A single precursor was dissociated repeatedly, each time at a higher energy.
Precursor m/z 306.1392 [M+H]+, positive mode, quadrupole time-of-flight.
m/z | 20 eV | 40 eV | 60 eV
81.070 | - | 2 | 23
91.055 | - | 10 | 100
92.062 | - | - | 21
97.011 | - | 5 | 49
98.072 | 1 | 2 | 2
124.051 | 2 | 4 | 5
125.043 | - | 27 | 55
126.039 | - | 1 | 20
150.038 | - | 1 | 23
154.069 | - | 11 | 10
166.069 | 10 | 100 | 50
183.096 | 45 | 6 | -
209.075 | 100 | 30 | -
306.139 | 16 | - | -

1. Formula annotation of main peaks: 209.075 C10H13N2OS+; 183.096 C9H15N2S+; 166.069 C9H12NS+; 154.069 C8H12NS+; 150.038 C8H8NS+; 126.039 C6H8NS+; 125.043 C7H9S+; 97.011 C5H5S+
2. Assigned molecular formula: C14H19N5OS
3. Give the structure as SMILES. Cc1nc2c(s1)CCCC2CNC(=O)Nc1cnn(C)c1
